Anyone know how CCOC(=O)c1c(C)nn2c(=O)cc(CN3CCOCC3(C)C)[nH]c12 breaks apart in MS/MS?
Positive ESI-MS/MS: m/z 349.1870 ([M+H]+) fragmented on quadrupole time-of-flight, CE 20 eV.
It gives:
277.1302 999
349.1876 717
231.0887 253
303.1464 76
Ion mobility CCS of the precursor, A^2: 183.6
